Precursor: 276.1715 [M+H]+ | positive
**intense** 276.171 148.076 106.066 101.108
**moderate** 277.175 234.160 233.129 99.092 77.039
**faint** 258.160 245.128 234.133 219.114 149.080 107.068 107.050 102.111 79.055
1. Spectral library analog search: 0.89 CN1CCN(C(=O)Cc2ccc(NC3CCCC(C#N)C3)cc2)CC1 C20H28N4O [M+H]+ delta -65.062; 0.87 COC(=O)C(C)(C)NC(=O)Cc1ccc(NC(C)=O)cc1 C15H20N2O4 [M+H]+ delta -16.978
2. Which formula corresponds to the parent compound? C15H21N3O2
3. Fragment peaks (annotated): 148.076 C9H10NO+, 106.066 C7H8N+, 101.108 C5H13N2+
4. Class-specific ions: 77.039 = phenyl
5. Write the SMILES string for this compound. CC(=O)Nc1cccc(CC(=O)N2CCN(C)CC2)c1
6. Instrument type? Bruker timsTOF Pro 2
7. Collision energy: stepped 20/40/60 eV
8. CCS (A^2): 159.3
